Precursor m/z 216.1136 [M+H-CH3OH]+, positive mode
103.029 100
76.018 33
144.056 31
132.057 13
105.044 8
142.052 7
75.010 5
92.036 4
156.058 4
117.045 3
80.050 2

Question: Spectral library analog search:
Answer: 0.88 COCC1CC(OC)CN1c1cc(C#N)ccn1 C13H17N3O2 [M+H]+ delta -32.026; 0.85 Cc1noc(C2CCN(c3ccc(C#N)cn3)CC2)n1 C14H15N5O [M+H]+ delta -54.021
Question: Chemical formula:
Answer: C13H17N3O2
Question: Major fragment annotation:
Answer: 144.056 C8H6N3+, 142.052 C9H6N2+, 132.057 C7H6N3+, 105.044 C6H5N2+, 103.029 C6H3N2+, 92.036 C5H4N2+, 76.018 C5H2N+, 75.010 C5HN+
Question: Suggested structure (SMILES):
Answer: COCC1CC(OC)CN1c1ccc(C#N)cn1
Question: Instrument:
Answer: Bruker timsTOF Pro 2
Question: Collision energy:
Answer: 60 eV
Question: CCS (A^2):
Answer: 146.4
